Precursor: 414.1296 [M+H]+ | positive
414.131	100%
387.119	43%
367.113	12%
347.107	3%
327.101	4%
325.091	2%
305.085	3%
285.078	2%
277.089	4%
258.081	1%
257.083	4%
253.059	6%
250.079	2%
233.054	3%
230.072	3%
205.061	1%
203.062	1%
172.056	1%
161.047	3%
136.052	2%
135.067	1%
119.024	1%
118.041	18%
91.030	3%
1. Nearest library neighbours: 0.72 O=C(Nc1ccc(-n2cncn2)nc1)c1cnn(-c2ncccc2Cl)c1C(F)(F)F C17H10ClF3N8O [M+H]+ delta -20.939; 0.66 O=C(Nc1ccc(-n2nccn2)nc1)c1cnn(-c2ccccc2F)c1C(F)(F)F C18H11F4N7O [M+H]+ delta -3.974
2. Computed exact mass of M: 413.1212
3. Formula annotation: C19H14F3N7O
4. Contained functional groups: amide; benzene ring; pyridine; pyrazole; trifluoromethyl
5. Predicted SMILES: Cc1ccccc1-n1ncc(C(=O)Nc2ccc(-n3cncn3)nc2)c1C(F)(F)F
6. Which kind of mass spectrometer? Bruker timsTOF Pro 2
7. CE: 20/40/60 eV combined
8. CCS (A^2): 202.0
